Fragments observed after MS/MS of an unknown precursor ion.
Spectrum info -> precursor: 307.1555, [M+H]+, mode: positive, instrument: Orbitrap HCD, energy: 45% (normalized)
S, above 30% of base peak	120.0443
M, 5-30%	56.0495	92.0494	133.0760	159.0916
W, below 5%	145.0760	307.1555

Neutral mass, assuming [M+H]+: 307.1555 - 1.0073 = 306.1482 Da.
5 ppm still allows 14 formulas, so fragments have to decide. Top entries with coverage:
C18H18N4O +0.5 ppm, 100%
C8H16F2N10O +1.8 ppm, 100%
C15H19FN4O2 -3.2 ppm, 100%
Result: C18H18N4O (+0.5 ppm, RDBE 12). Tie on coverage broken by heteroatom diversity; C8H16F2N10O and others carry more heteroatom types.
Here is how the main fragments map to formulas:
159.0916 C10H11N2+, loss of C8H8N2O
133.0760 C8H9N2+, loss of C10H10N2O
120.0443 C7H6NO+, loss of C11H13N3
92.0494 C6H6N+, loss of C12H13N3O
56.0495 C3H6N+, loss of C15H13N3O
Annotation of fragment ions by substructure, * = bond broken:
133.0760 *n1c(C)nc2ccccc21
120.0443 *C(=O)Cc1cccnc1
92.0494 *Cc1cccnc1
56.0495 *C1CN(*)C1
Identified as Cc1nc2ccccc2n1C1CN(C(=O)Cc2cccnc2)C1 (molecular formula C18H18N4O).
